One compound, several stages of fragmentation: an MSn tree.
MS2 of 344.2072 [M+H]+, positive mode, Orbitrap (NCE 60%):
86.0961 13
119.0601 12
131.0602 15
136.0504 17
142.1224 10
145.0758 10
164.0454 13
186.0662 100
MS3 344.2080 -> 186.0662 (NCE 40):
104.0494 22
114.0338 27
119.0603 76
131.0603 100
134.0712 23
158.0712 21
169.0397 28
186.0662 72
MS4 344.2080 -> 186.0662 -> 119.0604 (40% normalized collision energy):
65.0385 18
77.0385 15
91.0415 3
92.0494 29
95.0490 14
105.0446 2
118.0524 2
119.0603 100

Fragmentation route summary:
C18H26N5O2+ -(C8H18N2O)-> C10H8N3O+ -(C3HNO)-> C7H7N2+
FORMULA	C18H25N5O2
SMILES	COCCN1CCC(NC(=O)c2cnn(-c3ccccc3)c2N)CC1
